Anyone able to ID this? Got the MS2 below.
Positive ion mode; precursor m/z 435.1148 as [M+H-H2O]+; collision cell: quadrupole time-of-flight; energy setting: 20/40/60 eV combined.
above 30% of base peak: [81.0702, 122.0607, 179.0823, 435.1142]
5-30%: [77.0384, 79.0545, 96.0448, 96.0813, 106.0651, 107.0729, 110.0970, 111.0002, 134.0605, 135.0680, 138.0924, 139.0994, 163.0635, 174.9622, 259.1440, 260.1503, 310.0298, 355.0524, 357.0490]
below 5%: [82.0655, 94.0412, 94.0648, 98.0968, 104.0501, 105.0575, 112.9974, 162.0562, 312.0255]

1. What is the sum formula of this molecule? C21H25ClN2O5S
2. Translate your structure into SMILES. CN(c1ccc(OCC(=O)NC2CCC(O)CC2)cc1)S(=O)(=O)c1ccc(Cl)cc1
